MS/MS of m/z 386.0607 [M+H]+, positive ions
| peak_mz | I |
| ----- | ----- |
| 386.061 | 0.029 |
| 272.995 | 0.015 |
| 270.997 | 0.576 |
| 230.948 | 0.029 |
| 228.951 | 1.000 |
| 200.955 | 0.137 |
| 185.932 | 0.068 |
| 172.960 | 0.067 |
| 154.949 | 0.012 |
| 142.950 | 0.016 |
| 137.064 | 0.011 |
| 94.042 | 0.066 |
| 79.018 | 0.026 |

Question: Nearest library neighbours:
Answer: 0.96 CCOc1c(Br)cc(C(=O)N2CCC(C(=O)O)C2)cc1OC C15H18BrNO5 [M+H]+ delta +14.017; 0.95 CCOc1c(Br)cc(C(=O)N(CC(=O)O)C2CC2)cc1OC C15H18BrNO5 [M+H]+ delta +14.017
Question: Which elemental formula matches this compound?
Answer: C16H20BrNO5
Question: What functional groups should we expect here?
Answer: carboxylic acid, amide, methoxy, benzene ring, pyrrolidine, aryl bromide
Question: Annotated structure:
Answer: c1c(C(=O)N2CCCC2C(=O)O)cc(OC)c(OCCC)c1Br
Question: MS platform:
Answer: Bruker timsTOF Pro 2
Question: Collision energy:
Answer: 20/40/60 eV combined
